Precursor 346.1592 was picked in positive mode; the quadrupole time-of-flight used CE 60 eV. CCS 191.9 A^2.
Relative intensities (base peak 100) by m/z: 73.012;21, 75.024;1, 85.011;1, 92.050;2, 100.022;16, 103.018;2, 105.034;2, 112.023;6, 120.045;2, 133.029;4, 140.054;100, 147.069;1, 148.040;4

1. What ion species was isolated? [M+H]+
2. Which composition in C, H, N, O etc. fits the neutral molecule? C18H23N3O2S
3. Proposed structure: CCN(C)C(=O)c1cccc(C(=O)NC(C)(C)c2ncc(C)s2)c1
